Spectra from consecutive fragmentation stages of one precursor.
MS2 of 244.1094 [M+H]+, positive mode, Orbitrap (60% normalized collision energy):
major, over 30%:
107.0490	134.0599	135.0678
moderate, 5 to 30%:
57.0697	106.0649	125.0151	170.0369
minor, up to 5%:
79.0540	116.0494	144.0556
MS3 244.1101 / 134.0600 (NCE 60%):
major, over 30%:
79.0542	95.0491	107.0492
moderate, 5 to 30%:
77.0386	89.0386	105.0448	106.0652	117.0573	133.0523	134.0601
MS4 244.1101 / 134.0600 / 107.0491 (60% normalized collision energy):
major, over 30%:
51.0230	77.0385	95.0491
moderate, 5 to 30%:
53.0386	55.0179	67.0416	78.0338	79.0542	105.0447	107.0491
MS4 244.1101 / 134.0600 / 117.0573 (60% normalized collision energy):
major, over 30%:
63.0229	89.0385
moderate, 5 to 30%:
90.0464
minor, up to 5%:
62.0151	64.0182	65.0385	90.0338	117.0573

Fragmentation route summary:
C12H19ClNO2+, minus C4H11ClO gives C8H8NO+, minus CHN gives C7H7O+
C12H19ClNO2+, minus C4H11ClO gives C8H8NO+, minus HO gives C8H7N+
FORMULA: C12H18ClNO2
CLASS: Phenols / Halophenols
SMILES: CC(C)(C)NCC(O)c1ccc(O)cc1Cl
NAME: Hoku-81
